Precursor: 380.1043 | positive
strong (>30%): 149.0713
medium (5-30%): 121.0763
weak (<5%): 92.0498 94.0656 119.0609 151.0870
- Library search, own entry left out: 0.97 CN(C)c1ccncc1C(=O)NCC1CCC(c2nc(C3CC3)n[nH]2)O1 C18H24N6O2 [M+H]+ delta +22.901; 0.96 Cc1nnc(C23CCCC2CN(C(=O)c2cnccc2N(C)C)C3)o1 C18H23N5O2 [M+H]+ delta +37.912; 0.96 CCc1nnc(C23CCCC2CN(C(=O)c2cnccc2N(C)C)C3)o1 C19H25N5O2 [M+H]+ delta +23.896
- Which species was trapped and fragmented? [M+H]+
- What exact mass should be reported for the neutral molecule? 379.0967
- Formula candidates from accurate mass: C21H18NO4P (-0.8 ppm), C17H19Cl2N5O (+0.9 ppm), C15H15ClFN7O2 (+2.8 ppm), C18H14ClN7O (+5.8 ppm); 139 CHNOPSFCl formulas within 10 ppm
- Chemical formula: C17H19Cl2N5O
- Structural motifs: amide, pyridine, piperazine, aryl chloride
- Candidate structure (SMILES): CN(C)c1ccncc1C(=O)N1CCN(c2ncc(Cl)cc2Cl)CC1
- Which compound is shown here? 3-[4-(3,5-dichloropyridin-2-yl)piperazine-1-carbonyl]-N,N-dimethylpyridin-4-amine
- MS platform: Bruker timsTOF Pro 2
- Which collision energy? 40 eV
- CCS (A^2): 192.8
